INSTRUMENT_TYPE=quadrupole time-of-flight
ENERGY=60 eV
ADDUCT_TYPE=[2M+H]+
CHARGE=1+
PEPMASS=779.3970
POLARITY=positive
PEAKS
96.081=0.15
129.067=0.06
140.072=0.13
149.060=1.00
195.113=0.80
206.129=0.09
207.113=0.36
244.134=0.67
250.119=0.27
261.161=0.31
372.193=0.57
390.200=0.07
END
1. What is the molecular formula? C20H27N3O5
2. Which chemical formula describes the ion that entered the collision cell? C40H55N6O10+
3. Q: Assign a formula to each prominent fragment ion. 372.193 C20H26N3O4+, 244.134 C15H18NO2+, 207.113 C11H15N2O2+, 195.113 C10H15N2O2+, 149.060 C9H9O2+
4. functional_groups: amide; lactam; alcohol; piperidine; furan
5. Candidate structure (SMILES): O=C1NCCC1C(=O)NCC1(O)CCN(C(=O)c2occ3c2CCCC3)CC1
